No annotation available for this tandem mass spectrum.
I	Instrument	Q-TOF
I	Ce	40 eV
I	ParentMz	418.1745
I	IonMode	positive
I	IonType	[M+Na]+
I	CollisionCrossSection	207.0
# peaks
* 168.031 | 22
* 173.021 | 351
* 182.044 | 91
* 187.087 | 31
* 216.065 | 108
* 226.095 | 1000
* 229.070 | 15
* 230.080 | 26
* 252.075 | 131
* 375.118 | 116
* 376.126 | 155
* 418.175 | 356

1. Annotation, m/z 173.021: C8H6NaO3+
2. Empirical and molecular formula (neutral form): C22H25N3O4
3. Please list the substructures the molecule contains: amide, methoxy, benzene ring
4. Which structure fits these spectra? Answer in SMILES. CC(C)Oc1cc(OC)ccc1C(=O)NC(C)Cn1ncc2ccccc2c1=O
